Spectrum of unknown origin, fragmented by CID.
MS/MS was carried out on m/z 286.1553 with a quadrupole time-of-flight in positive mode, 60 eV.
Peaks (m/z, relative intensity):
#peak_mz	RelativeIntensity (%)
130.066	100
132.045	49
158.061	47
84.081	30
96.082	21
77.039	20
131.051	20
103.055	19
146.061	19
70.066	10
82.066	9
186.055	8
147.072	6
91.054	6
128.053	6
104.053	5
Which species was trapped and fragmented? [M+H]+
Neutral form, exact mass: 285.1477
The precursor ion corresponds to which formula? C16H20N3O2+
Which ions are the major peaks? 158.061 C10H8NO+; 146.061 C9H8NO+; 130.066 C9H8N+; 96.082 C6H10N+; 84.081 C5H10N+; 82.066 C5H8N+; 77.039 C6H5+; 70.066 C4H8N+
m/z 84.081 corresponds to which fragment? C5H10N+
Fragment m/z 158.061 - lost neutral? C6H12N2O
Any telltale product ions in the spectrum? 84.081 = tetrahydropyridinium (piperidine type); 77.039 = phenyl
Which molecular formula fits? C16H19N3O2
Double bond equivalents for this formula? 9
Key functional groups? amide, primary amine, benzene ring, pyridine, piperidine
What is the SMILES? NC1CCCN(C(=O)Cn2ccc(=O)c3ccccc32)C1
